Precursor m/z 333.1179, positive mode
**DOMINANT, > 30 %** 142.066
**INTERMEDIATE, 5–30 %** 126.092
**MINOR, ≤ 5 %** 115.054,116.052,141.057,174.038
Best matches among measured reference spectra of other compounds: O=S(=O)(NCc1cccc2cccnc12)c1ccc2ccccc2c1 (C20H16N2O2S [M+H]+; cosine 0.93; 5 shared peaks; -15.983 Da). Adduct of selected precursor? [M+H]+. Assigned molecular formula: C19H16N4S. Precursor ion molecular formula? C19H17N4S+. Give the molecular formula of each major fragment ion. 142.066 C10H8N+. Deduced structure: Cc1ccc(-c2nnc(SCc3cccc4cccnc34)[nH]2)cc1. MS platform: Bruker timsTOF Pro 2. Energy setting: 40 eV. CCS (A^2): 177.9.
